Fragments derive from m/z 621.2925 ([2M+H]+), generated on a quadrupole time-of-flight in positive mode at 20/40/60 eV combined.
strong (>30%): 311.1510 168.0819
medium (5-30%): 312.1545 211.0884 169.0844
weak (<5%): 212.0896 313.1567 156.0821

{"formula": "C17H18N4O2", "smiles": "O=C1CN(C(=O)NCc2ccc(-c3cccnc3)cc2)CCN1"}
